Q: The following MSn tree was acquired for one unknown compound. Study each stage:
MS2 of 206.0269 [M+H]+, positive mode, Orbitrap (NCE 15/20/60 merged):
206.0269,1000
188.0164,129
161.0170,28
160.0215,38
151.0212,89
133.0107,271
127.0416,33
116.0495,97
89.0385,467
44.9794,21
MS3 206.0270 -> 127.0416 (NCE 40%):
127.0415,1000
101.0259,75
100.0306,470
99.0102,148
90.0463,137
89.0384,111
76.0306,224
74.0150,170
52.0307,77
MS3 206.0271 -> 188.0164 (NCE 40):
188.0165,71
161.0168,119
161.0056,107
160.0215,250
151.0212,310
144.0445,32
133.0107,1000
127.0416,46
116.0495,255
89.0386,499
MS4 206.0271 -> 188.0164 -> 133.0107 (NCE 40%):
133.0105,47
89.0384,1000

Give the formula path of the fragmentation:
C10H8NO2S+ -(H2O)-> C10H6NOS+ -(C2HNO)-> C8H5S+
FORMULA	C10H7NO2S
SMILES	O=C(O)c1ncsc1-c1ccccc1
